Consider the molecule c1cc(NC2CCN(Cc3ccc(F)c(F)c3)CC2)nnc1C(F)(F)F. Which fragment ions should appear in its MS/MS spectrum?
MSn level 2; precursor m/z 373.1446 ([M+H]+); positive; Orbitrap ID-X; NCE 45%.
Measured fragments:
82.0650 (2), 84.0807 (3), 127.0353 (100), 208.0935 (2), 210.1091 (42), 230.0903 (10)
